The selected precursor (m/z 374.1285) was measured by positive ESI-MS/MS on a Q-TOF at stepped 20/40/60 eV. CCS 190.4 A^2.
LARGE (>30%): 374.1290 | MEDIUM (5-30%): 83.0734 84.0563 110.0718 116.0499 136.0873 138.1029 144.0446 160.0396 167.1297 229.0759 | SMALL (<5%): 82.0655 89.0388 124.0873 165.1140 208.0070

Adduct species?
[M+H]+
Composition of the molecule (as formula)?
C17H19N5O3S
Structure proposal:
Cn1cnnc1C1CCCN(S(=O)(=O)c2ccc3[nH]c(=O)ccc3c2)C1
